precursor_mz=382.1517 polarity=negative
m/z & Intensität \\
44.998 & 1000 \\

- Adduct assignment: [M+HCOO]-
- From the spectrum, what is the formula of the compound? C18H19N5O2
- SMILES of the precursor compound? c1cccn1CC(=O)N1CC(n2cc(COc3ccccc3)nn2)C1
- Which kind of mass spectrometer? Orbitrap ID-X
- CE: NCE 15
